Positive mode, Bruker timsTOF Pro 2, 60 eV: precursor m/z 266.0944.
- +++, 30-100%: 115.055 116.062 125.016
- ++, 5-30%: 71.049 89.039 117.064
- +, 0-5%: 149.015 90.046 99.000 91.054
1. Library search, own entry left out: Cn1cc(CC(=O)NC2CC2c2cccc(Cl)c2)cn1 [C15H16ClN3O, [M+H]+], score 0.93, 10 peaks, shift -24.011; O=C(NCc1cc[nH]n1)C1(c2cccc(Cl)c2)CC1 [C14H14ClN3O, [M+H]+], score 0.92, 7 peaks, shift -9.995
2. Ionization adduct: [M+H]+
3. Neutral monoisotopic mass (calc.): 265.0870
4. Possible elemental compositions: C14H16ClNO2 (+0.6 ppm), C7H16ClN7S (-2.0 ppm), C12H12F5N (-7.0 ppm); 24 CHNOPSFCl formulas within 10 ppm
5. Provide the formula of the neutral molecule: C14H16ClNO2
6. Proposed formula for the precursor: C14H17ClNO2+
7. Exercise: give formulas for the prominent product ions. 149.015 C9H6Cl+, 125.016 C7H6Cl+, 116.062 C9H8+, 115.055 C9H7+, 89.039 C7H5+, 71.049 C4H7O+
8. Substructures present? amide; benzene ring; aryl chloride
9. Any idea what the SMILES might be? O=C(NC1CC1c1cccc(Cl)c1)C1CCCO1
